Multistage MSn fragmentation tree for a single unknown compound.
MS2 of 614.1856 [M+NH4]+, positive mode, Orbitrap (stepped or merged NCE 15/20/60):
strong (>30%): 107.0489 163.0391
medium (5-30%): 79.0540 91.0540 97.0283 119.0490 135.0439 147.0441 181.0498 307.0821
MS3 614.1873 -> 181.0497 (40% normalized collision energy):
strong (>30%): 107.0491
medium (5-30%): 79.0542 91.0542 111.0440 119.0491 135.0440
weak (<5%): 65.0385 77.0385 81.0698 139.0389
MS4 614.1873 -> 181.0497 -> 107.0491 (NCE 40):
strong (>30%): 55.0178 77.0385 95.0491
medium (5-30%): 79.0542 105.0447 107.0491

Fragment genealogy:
C30H32NO13+ -(C21H23NO9)-> C9H9O4+ -(C2H2O3)-> C7H7O+
1. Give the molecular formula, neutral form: C30H28O13
2. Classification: Lipids and lipid-like molecules > Saccharolipids
3. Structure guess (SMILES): O=C(C=CC1(O)C=CC(=O)C=C1)OCC1OC(Oc2ccc(O)cc2)C(O)C(OC(=O)C=CC2(O)C=CC(=O)C=C2)C1O
